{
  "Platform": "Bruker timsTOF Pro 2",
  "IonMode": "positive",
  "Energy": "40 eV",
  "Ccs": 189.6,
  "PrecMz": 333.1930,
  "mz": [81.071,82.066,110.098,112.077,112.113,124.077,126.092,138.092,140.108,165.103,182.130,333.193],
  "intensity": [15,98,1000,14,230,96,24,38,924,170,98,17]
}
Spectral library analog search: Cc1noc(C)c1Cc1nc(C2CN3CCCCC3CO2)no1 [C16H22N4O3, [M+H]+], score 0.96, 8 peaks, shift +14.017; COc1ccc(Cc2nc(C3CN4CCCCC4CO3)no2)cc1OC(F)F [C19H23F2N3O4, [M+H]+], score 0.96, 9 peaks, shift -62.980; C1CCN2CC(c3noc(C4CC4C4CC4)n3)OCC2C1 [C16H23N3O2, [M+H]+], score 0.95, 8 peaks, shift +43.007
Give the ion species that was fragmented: [M+H]+
Possible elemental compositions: C17H24N4O3 (+2.7 ppm), C15H21FN8 (-4.8 ppm), C12H22F2N8O (-8.2 ppm); 24 CHNOPSFCl formulas within 10 ppm
Determine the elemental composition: C17H24N4O3
Lost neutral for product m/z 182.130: C8H9NO2
Give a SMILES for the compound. Cc1noc(C)c1C(C)c1nc(C2CN3CCCCC3CO2)no1
